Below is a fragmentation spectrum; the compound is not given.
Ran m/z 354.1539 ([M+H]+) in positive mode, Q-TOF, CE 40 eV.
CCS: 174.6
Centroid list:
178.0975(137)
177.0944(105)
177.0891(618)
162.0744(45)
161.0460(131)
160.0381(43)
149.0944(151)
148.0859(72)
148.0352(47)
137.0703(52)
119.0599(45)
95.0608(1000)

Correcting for [M+H]+, the parent compound comes out at 354.1539 - 1.0073 = 353.1466 Da.
At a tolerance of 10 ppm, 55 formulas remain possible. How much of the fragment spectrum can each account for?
C16H18F3N5O +0.8 ppm, 95%
C14H23N7S2 +2.8 ppm, 95%
C14H23F3N3O2P -3.9 ppm, 97%
C13H19N7O5 +5.3 ppm, 96%
C18H19N5O3 -6.1 ppm, 94%
Coverage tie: C16H18F3N5O and C14H23F3N3O2P. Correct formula C16H18F3N5O, mass error +0.8 ppm, RDBE 9.
Top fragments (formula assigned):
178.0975 C9H12N3O+, loss of C7H7F3N2
160.0381 C7H5F3N+, loss of C9H14N4O
148.0859 C8H10N3+, loss of C8H9F3N2O
137.0703 C7H9N2O+, loss of C9H10F3N3
119.0599 C7H7N2+, loss of C9H12F3N3O
95.0608 C5H7N2+, loss of C11H12F3N3O
Fragment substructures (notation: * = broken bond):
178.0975 *C1CCC(=O)NC1c1cnn(C)c1
160.0381 *Cc1ncccc1C(F)(F)F
95.0608 *C(*)c1cnn(C)c1
Our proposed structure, Cn1cc(C2NC(=O)CCC2NCc2ncccc2C(F)(F)F)cn1, matches the formula C16H18F3N5O.
